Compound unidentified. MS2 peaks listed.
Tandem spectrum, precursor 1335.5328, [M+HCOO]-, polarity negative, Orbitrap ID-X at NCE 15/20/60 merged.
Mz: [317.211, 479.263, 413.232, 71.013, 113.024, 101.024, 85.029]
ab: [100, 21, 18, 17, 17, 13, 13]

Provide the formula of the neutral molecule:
C56H90O33
Which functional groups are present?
ester; alcohol; glycoside
Structure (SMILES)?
C=C1CC23CCC4C(C)(C(=O)OC5OC(CO)C(O)C(OC6OC(CO)C(O)C(O)C6O)C5OC5OC(CO)C(O)C(O)C5O)CCCC4(C)C2CCC1(OC1OC(CO)C(O)C(OC2OC(CO)C(O)C(O)C2O)C1OC1OC(CO)C(O)C(O)C1O)C3
What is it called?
Rebaudioside m
